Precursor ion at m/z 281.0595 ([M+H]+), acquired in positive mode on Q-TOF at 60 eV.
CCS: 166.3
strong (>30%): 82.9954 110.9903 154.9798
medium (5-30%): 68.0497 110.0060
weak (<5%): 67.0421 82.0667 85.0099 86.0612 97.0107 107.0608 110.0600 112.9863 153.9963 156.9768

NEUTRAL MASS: 280.0518
PRECURSOR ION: C12H13N2O4S+
FRAGMENTS: 154.9798 C6H3O3S+; 110.9903 C5H3OS+; 110.0060 C5H4NS+; 82.9954 C4H3S+; 68.0497 C4H6N+
FORMULA: C12H12N2O4S
RDBE: 8
GROUPS: carboxylic acid, amide, thiophene
SMILES: Cc1onc(C)c1CNC(=O)c1ccc(C(=O)O)s1
